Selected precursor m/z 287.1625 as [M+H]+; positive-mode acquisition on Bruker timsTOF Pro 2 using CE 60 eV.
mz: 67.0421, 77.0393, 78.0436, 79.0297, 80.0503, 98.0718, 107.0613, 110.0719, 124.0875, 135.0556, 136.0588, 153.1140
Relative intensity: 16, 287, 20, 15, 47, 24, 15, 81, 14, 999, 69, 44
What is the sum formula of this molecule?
C14H18N6O
Connectivity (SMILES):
CCc1nnc2n1CCN(C(=O)c1n[nH]c3c1CCC3)C2
